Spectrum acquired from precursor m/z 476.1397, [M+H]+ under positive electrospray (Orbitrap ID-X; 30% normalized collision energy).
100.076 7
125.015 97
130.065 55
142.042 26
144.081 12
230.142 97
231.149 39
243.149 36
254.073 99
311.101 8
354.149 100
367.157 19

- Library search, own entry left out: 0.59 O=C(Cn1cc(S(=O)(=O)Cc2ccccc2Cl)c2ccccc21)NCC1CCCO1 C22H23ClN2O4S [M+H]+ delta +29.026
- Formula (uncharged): C23H26ClN3O4S
- Which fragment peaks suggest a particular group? 125.015 = chlorobenzyl
- Give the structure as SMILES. CCN(CC)C(=O)Cn1cc(S(=O)(=O)CC(=O)NCc2ccccc2Cl)c2ccccc21
